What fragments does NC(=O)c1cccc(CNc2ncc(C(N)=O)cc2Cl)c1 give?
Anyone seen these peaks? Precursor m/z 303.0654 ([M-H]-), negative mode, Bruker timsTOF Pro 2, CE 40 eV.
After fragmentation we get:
m/z 91.0298=51 116.0242=6 120.0453=22 124.9903=5 132.0194=27 134.0350=72 145.0401=9 170.0136=100 179.0605=4 181.0756=5 184.0539=6 197.0721=13 206.0737=8 223.0749=15 224.0823=36
